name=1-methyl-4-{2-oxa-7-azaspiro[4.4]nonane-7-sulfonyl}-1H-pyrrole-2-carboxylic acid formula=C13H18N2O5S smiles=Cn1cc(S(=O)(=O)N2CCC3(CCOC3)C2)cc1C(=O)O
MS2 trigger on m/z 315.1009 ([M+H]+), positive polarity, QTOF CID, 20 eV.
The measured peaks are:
110.097  10 = C7H12N+ | 126.092  13 = C7H12NO+
140.035  7 | 188.002  100 = C6H6NO4S+
217.028  12 = C7H9N2O4S+ | 285.091  3 = C12H17N2O4S+
297.092  10 = C13H17N2O4S+ | 315.102  83 = C13H19N2O5S+
CCS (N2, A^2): 169.8
